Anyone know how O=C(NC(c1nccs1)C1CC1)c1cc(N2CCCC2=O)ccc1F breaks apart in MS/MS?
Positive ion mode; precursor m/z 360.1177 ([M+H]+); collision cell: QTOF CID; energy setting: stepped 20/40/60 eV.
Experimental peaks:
mz,intensity,formula
360.118,5,C18H19FN3O2S+
206.062,6,C11H9FNO2+
138.038,100,C7H8NS+
136.022,25,C7H6NS+
123.014,26,C6H5NS+
105.058,3,C7H7N+
98.006,5,C4H4NS+
